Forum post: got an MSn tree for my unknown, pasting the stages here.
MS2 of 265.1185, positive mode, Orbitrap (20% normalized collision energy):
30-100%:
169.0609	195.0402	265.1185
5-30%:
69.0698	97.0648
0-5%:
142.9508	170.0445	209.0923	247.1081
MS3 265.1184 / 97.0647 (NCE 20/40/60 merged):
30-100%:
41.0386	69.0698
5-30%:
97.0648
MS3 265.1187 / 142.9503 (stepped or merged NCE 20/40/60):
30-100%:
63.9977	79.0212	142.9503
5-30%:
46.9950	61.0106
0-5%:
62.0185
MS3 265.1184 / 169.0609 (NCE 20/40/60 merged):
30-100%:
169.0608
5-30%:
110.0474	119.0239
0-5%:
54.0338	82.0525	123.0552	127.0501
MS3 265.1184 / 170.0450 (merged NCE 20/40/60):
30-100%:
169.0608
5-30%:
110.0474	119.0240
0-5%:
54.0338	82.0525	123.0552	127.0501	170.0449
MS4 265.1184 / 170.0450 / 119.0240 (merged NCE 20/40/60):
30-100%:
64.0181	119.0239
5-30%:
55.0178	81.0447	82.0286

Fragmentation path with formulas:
C13H17N2O4+, minus C7H8N2O3 gives C6H9O+
C13H17N2O4+, minus C6H8O gives C7H9N2O3+
{"adduct": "[M+H]+", "formula": "C13H16N2O4", "smiles": "COC(=O)c1cnc(NC(=O)C(C)C2CC2)c(O)c1"}
